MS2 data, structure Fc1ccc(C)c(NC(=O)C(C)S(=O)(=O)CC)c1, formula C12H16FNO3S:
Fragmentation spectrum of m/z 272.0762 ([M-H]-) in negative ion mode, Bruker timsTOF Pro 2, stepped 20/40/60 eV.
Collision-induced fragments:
- major (over 30%): 93.002, 121.034
- moderate (5 to 30%): 63.964, 272.078
- minor (up to 5%): 124.057
